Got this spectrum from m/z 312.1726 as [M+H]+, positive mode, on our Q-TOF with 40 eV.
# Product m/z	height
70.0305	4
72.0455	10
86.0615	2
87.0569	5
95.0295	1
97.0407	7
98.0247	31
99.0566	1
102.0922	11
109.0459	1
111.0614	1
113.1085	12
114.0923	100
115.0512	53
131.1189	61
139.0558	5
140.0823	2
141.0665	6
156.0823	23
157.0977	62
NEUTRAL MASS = 311.1645
PRECURSOR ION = C15H23FN3O3+
FRAGMENTS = 157.0977 C7H13N2O2+, 156.0823 C8H11FNO+, 131.1189 C6H15N2O+, 115.0512 C4H7N2O2+, 114.0923 C6H12NO+
FORMULA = C15H22FN3O3
RDBE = 6
GROUPS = amide; urea; benzene ring; aryl fluoride
SMILES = CC(C)NC(=O)CCNC(=O)NCCOc1cccc(F)c1
